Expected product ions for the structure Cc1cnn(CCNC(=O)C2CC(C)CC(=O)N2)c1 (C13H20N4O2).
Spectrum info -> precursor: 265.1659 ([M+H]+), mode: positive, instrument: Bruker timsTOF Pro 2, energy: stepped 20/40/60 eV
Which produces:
69.0336[21.9] <C4H5O+>
72.0444[60.3] <C3H6NO+>
83.0602[10.4] <C4H7N2+>
109.0765[2.3] <C6H9N2+>
112.0761[49.3] <C6H10NO+>
126.1031[18.3] <C6H12N3+>
136.0871[2.4] <C7H10N3+>
183.1134[100.0] <C9H15N2O2+>
265.1663[39.0] <C13H21N4O2+>
CCS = 166.9
